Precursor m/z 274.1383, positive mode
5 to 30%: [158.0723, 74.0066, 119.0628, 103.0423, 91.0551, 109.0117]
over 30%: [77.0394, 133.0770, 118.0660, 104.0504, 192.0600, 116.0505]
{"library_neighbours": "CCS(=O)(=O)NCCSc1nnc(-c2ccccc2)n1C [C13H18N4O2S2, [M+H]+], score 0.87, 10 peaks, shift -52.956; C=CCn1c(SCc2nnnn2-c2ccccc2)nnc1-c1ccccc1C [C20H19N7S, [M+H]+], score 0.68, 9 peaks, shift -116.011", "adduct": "[M+H]+", "neutral_mass": "273.1300", "formula": "C15H19N3S", "diagnostic_ions": "77.0394 = phenyl", "groups": "thioether; benzene ring", "smiles": "Cn1c(SCC2(C)CCC2)nnc1-c1ccccc1", "instrument": "Bruker timsTOF Pro 2", "collision_energy": "60 eV", "ccs": "168.8"}
